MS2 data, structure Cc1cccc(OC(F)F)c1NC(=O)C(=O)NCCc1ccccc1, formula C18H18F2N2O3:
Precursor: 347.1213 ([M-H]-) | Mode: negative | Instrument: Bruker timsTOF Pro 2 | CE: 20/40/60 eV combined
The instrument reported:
122.062 999
132.046 976 C8H6NO-
148.040 37 C8H6NO2-
172.058 180 C8H8F2NO-
297.124 145 C17H17N2O3-
347.123 578 C18H17F2N2O3-
